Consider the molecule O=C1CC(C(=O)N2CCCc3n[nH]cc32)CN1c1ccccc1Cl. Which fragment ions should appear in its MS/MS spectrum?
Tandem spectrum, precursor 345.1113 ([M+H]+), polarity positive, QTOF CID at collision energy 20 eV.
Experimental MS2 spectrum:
124.0873=6; 140.0264=30; 178.0978=29; 206.0929=100; 345.1119=39
